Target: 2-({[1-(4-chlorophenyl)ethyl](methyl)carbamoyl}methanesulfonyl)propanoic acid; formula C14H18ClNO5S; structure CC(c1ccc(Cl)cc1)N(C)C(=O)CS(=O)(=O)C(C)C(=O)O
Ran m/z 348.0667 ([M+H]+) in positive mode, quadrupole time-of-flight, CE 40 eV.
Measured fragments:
abundant (30-100%): m/z 139.0321 [C8H8Cl+], 103.0551 [C8H7+]
less abundant (5-30%): m/z 150.0225 [C4H8NO3S+], 136.0074 [C3H6NO3S+], 210.0764, 77.0390 [C6H5+]
low abundance (0-5%): m/z 192.0348
Collision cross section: 175.0
